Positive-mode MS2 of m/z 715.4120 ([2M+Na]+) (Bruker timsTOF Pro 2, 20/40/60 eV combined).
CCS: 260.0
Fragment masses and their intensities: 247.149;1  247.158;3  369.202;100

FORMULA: C17H26N6O2
